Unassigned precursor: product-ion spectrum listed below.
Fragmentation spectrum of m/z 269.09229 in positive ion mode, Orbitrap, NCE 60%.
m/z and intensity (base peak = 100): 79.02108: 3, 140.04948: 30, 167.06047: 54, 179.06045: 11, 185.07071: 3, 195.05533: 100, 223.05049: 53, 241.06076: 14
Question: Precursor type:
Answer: [M+H]+
Question: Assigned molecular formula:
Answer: C15H12N2O3
Question: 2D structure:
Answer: c1cc2cccnc2c2[nH]cc(C(=O)OCC)c(=O)c12
